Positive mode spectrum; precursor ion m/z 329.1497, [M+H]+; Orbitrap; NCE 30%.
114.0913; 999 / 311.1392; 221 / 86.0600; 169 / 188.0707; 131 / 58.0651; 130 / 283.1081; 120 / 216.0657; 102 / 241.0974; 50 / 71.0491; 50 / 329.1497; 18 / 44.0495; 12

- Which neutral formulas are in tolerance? C18H20N2O4 (+0.4 ppm), C15H24ClF3O2 (+2.2 ppm), C14H24F3O3P (+2.8 ppm); 25 CHNOPSFCl formulas within 5 ppm
- Which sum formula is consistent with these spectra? C18H20N2O4
- Identify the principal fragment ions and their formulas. 311.1392 C18H19N2O3+, 188.0707 C11H10NO2+, 114.0913 C6H12NO+, 86.0600 C4H8NO+, 58.0651 C3H8N+
- Enter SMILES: O=C(c1cc(Oc2ccccc2)ccn1)N1CCOCC1CCO
